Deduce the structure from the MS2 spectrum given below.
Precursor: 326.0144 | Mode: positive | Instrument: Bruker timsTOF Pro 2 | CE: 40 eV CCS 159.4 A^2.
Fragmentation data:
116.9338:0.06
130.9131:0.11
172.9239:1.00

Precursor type [M+H]+; M(neutral) = 326.0144 - 1.0073 = 325.0071 Da.
Elemental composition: C12H12BrN3O3, +2.8 ppm, RDBE 8.
Assign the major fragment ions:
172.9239 C5H2BrO2+, loss of C7H11N3O
116.9338 C3H2Br+, loss of C9H11N3O3
The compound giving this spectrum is 5-[1-(2-bromofuran-3-carbonyl)pyrrolidin-3-yl]-3-methyl-1,2,4-oxadiazole, C12H12BrN3O3, SMILES Cc1noc(C2CCN(C(=O)c3ccoc3Br)C2)n1.
